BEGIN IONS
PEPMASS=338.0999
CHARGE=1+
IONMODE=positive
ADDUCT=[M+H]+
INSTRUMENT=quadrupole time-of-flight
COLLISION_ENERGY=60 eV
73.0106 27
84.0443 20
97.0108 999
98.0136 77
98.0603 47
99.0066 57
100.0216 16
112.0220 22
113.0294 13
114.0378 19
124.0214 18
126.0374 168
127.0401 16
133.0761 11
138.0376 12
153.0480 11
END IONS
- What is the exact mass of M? 337.0919
- Candidate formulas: C10H22F2NO5PS (+0.6 ppm), C15H19N3O2S2 (+2.2 ppm), C14H15N3O7 (+4.8 ppm); 81 CHNOPSFCl formulas within 10 ppm
- Determine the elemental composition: C15H19N3O2S2
- Can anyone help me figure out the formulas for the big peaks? 126.0374 C6H8NS+; 98.0603 C5H8NO+; 97.0108 C5H5S+
- What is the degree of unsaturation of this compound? 8
- Deduced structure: Cc1csc(C2CN(CC(=O)NCc3cccs3)CCO2)n1
